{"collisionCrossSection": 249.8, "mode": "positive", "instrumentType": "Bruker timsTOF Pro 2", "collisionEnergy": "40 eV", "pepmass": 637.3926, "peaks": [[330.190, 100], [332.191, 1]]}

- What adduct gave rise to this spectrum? [2M+Na]+
- Neutral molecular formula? C15H25N5O2
- MS2 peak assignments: 330.190 C15H25N5NaO2+
